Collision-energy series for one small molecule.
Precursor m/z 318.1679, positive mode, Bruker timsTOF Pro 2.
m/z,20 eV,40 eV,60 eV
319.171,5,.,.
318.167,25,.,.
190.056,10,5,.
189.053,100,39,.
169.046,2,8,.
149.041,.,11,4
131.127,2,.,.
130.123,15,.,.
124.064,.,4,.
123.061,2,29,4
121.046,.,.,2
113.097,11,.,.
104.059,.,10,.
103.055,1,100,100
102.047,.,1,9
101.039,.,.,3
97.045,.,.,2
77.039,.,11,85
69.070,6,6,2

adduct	[M+H]+
fragments	189.053 C9H8F3O+; 130.123 C7H16NO+; 113.097 C7H13O+; 77.039 C6H5+
formula	C16H22F3NO2
smiles	C1(C)CC(NC(C)c2ccccc2OC(F)(F)F)CC(C)O1
